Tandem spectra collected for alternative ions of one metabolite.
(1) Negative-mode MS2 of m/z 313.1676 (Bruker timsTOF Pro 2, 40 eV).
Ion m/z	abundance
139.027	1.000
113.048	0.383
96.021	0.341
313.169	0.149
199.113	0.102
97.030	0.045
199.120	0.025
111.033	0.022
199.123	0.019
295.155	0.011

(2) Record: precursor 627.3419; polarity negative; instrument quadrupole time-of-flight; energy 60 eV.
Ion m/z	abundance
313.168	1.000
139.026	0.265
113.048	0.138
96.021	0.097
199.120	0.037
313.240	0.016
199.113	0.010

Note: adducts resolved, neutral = 314.1749 from 313.1676 as [M-H]-, 314.1746 from 627.3419 as [2M-H]-.
Molecular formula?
C17H22N4O2
Identify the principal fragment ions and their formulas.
from the [M-H]- precursor, 199.113 C14H15O-, 139.027 C4H3N4O2-, 113.048 C3H5N4O-, 96.021 C3H2N3O-
Enter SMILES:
Cc1ccccc1C1(C(=O)NCc2n[nH]c(=O)[nH]2)CCCCC1
